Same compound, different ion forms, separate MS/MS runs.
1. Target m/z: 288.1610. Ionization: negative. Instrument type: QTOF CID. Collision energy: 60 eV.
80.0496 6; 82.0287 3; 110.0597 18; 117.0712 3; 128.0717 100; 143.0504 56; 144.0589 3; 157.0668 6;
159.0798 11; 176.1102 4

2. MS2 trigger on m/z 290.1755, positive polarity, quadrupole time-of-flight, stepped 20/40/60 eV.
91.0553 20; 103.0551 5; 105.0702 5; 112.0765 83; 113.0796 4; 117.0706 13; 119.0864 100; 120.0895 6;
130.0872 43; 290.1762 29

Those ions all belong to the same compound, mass 289.1683 from 288.1610 as [M-H]-, 289.1682 from 290.1755 as [M+H]+.
FORMULA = C17H23NO3
FRAGMENTS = from the [M-H]- precursor, 159.0798 C11H11O-, 143.0504 C10H7O-, 128.0717 C6H10NO2-, 110.0597 C6H8NO-, 80.0496 C5H6N-
SMILES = Cc1ccccc1C(C)CC(=O)NC1CCC(C(=O)O)C1
